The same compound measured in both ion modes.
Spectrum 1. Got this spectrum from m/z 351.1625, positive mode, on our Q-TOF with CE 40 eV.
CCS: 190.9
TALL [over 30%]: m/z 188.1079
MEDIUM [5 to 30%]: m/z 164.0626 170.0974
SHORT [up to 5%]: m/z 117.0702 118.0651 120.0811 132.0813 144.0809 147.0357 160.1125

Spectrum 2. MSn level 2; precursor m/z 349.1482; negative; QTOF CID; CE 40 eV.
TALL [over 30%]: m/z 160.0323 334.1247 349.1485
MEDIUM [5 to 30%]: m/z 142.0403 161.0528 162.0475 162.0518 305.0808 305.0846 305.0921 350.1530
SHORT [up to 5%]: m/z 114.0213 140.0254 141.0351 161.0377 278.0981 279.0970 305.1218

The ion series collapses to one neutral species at 350.1552 from 351.1625 as [M+H]+; 350.1555 from 349.1482 as [M-H]-.
1. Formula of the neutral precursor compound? C20H19FN4O
2. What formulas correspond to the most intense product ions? from the [M+H]+ precursor, 188.1079 C12H14NO+; 164.0626 C8H7FN3+; 120.0811 C8H10N+
3. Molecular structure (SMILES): CC(Nc1ncnc2c(F)cccc12)c1ccc(N2CCCC2=O)cc1
